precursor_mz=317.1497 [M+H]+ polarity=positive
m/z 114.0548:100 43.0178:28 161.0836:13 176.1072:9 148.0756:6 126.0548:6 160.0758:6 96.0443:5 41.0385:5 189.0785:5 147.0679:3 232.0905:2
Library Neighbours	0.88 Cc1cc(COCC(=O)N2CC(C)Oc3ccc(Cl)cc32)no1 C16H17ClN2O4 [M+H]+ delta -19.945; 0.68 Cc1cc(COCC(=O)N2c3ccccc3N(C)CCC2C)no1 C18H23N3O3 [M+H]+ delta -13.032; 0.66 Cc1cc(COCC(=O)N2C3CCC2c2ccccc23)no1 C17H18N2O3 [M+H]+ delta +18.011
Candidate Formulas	C17H20N2O4 (+0.4 ppm), C15H22F2N2OS (+1.1 ppm), C10H20N8O2S (-1.8 ppm), C12H21ClN6O2 (+3.1 ppm), C20H19F3 (-4.6 ppm); 23 CHNOPSFCl formulas within 5 ppm
Formula	C17H20N2O4
Smiles	O(C)c1cccc2c1N(C(=O)COCc1cc(C)on1)CCC2
Instrument	Orbitrap ID-X
Collision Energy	60% (normalized)
